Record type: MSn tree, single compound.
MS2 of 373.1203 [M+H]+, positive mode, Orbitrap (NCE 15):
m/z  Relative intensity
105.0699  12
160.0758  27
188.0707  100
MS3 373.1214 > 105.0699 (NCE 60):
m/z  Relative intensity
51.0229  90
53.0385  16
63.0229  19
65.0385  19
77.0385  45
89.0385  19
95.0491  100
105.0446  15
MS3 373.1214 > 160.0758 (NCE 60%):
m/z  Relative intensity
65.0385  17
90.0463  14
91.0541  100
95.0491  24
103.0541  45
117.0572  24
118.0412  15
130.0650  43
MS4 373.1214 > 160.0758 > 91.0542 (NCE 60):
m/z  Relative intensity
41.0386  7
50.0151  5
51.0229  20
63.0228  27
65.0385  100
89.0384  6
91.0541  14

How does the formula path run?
C19H21N2O4S+ -(C11H12N2O4S)-> C8H9+
C19H21N2O4S+ -(C9H11NO3S)-> C10H10NO+ -(C3H3NO)-> C7H7+
Neutral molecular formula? C19H20N2O4S
Proposed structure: Cc1ccccc1CS(=O)(=O)NC(=O)CN1CCc2ccccc2C1=O
